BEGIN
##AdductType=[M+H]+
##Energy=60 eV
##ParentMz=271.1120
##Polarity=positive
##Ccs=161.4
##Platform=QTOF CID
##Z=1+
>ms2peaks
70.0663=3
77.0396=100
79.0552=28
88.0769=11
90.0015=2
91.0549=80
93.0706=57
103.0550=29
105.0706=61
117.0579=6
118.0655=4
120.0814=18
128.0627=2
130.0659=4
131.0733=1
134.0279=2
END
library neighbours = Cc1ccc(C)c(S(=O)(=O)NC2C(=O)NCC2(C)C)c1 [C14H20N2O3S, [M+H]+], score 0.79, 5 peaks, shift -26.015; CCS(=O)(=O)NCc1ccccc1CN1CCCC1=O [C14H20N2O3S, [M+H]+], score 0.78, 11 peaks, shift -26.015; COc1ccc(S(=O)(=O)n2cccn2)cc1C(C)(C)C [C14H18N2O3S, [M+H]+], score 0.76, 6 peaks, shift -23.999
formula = C12H18N2O3S
smiles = NCc1ccccc1CS(=O)(=O)N1CCOCC1
